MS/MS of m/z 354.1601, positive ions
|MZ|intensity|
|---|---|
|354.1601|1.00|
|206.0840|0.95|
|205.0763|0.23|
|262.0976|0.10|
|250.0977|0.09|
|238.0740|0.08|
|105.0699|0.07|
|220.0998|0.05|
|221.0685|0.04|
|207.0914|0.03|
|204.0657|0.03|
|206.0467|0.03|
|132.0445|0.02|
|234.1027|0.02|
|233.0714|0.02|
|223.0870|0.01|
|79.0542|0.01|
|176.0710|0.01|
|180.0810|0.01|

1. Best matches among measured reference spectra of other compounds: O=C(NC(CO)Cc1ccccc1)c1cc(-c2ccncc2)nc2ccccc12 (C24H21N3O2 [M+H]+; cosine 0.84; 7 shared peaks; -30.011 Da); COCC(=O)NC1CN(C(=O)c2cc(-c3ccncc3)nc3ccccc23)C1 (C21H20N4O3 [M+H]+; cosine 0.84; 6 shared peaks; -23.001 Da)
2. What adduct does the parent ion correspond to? [M+H]+
3. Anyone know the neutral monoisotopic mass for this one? 353.1528
4. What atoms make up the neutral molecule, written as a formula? C23H19N3O
5. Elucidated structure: c12ccccc1nc(-c1cccnc1)cc2C(=O)NCCc1ccccc1
6. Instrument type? Orbitrap ID-X
7. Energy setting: merged NCE 20/60
